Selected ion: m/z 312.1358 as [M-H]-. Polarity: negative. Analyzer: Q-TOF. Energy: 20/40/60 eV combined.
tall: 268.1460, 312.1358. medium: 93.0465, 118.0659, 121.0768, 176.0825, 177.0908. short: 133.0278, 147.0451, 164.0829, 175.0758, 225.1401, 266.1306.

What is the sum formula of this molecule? C17H19N3O3. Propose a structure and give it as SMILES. CC(C)c1ncncc1C(=O)NC(Cc1ccccc1)C(=O)O.
